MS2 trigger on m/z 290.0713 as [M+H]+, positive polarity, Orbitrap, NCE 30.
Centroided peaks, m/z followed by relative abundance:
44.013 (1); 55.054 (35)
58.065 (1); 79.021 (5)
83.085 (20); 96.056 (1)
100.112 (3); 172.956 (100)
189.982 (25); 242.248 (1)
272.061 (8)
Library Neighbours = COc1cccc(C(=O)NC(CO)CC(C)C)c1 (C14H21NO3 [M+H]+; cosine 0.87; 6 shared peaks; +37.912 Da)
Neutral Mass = 289.0636
Formula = C13H17Cl2NO2
Smiles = CC(C)CC(CO)NC(=O)c1cc(Cl)cc(Cl)c1
